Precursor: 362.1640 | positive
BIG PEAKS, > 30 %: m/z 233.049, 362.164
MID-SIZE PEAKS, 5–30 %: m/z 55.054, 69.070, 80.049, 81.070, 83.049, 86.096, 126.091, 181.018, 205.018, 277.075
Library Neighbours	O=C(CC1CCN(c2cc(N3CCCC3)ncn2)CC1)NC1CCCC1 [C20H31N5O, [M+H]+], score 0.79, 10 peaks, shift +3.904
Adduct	[M+H]+
Formula	C17H23N5O2S
Precursor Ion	C17H24N5O2S+
Rdbe	9
Name	N-cyclopentyl-2-{1-[5-(1,2-oxazol-3-yl)-1,3,4-thiadiazol-2-yl]piperidin-4-yl}acetamide
Smiles	O=C(CC1CCN(c2nnc(-c3ccon3)s2)CC1)NC1CCCC1
Instrument	Orbitrap ID-X
Collision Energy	merged NCE 20/45/60
